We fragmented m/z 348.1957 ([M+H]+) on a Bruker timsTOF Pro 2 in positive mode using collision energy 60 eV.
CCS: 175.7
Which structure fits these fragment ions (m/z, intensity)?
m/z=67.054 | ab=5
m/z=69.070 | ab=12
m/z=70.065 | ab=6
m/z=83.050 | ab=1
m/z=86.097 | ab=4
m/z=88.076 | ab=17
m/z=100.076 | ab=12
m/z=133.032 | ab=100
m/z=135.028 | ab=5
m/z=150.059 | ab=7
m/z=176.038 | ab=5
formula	C15H29N3O4S
smiles	CC(C)C(CNC(=O)NCC1CCS(=O)(=O)C1)N1CCOCC1
